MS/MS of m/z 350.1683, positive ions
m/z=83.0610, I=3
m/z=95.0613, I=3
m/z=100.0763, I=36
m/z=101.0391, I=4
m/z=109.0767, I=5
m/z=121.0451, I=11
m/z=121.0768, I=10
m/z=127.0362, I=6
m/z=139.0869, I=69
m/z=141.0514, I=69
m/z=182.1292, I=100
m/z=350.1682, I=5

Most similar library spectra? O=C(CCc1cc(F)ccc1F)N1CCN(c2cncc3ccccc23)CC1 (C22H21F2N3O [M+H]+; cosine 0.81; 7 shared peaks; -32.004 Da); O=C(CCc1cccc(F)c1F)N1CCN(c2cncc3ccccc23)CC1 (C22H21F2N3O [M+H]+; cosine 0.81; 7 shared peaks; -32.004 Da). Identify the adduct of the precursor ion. [M+H]+. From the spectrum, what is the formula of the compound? C18H21F2N3O2. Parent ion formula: C18H22F2N3O2+. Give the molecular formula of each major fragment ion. 182.1292 C9H16N3O+, 141.0514 C8H7F2+, 139.0869 C7H11N2O+. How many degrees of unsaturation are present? 9. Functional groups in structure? amide; benzene ring; morpholine; pyrazole; aryl fluoride. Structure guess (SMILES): Cc1cnn(CC2CN(C(=O)CCc3cc(F)ccc3F)CCO2)c1. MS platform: Bruker timsTOF Pro 2. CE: 40 eV. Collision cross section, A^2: 172.4.
